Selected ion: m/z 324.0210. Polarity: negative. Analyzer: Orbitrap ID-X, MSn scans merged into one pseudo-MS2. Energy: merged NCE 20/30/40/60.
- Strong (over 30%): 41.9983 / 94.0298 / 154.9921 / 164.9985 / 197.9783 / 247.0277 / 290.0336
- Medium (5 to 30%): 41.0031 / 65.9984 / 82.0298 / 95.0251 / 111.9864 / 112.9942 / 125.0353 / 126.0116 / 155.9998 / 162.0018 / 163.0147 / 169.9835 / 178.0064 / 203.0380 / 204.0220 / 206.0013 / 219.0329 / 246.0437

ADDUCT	[M-H]-
FORMULA	C13H12ClN3O3S
FRAGMENTS	197.9783 C8H5ClNOS-; 169.9835 C7H5ClNS-; 162.0018 C8H4NOS-; 154.9921 C5H3N2O2S-; 126.0116 C6H5ClN-; 125.0353 C5H5N2O2-; 95.0251 C4H3N2O-; 41.9983 CNO-
SMILES	O=C(CSCc1cc(=O)[nH]c(=O)[nH]1)Nc1ccc(Cl)cc1
